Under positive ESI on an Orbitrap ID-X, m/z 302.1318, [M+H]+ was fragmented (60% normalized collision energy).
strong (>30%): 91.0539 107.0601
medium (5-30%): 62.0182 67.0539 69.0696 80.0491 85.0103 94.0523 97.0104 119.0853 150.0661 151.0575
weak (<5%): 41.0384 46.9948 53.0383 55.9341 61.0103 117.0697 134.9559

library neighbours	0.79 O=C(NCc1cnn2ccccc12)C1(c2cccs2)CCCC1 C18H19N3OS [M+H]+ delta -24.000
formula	C16H19N3OS
fragments	150.0661 C7H8N3O+, 107.0601 C6H7N2+, 97.0104 C5H5S+
smiles	n1cncc(CCNC(=O)C2(c3cccs3)CCCC2)c1
